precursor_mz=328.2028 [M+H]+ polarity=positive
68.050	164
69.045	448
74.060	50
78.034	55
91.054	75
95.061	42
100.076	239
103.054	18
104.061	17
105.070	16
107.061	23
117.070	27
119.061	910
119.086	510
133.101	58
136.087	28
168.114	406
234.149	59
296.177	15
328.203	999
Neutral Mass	327.1947
Formula	C19H25N3O2
Fragments	119.086 C9H11+, 119.061 C7H7N2+, 69.045 C3H5N2+
Rdbe	9
Smiles	COC1CC(c2ncc[nH]2)N(C(=O)CCc2ccc(C)cc2C)C1
Instrument	Bruker timsTOF Pro 2
Collision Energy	stepped 20/40/60 eV
Ccs	174.5
